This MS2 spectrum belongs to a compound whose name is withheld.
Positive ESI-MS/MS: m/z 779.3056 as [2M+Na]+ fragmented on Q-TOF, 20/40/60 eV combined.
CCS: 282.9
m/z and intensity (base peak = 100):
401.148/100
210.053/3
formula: C22H22N2O4
smiles: O=C(O)C1CN(C(=O)CN2C(=O)CCc3ccccc32)CC1c1ccccc1
name: rac-(3R,4R)-1-[2-(2-oxo-1,2,3,4-tetrahydroquinolin-1-yl)acetyl]-4-phenylpyrrolidine-3-carboxylic acid
